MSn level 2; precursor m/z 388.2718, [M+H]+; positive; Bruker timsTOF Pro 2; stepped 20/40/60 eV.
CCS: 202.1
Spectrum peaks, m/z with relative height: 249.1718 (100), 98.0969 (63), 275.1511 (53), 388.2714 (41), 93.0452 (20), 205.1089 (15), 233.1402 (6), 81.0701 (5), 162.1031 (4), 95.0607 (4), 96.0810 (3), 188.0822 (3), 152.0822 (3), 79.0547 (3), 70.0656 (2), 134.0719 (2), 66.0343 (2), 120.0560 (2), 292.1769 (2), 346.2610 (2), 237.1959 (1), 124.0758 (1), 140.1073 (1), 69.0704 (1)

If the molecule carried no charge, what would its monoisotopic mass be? 387.2634. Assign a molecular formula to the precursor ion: C21H34N5O2+. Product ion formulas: 275.1511 C14H19N4O2+, 249.1718 C13H21N4O+, 233.1402 C12H17N4O+, 205.1089 C10H13N4O+, 162.1031 C9H12N3+, 98.0969 C6H12N+, 93.0452 C5H5N2+, 81.0701 C6H9+. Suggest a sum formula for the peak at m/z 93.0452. C5H5N2+. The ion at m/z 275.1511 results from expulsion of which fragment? C7H15N. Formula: C21H33N5O2. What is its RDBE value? 8. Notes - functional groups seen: amide, urea, pyrimidine. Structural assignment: C1CC(NC(=O)N2CCCC(N(Cc3cncnc3)C(C)=O)CC2)CCC1C.
